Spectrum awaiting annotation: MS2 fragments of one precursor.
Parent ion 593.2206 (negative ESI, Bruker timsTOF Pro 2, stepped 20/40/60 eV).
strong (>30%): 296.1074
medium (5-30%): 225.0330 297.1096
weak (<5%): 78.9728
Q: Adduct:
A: [2M-H]-
Q: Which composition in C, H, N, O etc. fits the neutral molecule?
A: C13H19N3O3S
Q: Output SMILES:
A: NS(=O)(=O)Cc1ccc(CNC(=O)N2CCCC2)cc1
Q: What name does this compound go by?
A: N-{[4-(sulfamoylmethyl)phenyl]methyl}pyrrolidine-1-carboxamide
